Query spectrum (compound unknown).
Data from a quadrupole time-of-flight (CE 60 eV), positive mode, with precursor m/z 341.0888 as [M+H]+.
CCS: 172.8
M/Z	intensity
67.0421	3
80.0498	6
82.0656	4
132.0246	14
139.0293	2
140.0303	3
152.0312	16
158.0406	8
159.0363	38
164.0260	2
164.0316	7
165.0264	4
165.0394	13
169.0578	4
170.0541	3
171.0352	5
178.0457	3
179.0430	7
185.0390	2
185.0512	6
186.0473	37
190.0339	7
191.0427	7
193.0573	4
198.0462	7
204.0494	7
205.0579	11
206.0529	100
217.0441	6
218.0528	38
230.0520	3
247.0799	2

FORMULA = C14H14F2N4O2S
SMILES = CCS(=O)(=O)NCCNc1c(C#N)cnc2c(F)cc(F)cc12
